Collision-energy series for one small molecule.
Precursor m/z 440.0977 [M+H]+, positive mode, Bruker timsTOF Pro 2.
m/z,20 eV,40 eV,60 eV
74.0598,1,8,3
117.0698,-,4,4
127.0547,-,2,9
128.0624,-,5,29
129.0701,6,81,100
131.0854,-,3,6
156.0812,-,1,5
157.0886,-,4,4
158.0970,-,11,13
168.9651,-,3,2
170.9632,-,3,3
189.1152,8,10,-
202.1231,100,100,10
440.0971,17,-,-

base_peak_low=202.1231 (C13H16NO+); base_peak_high=129.0701 (C10H9+)
{"formula": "C22H22BrN3O2", "smiles": "N1(Cc2nc(Cc3cccc(Br)c3)no2)CCOC2(CCc3ccccc32)C1"}
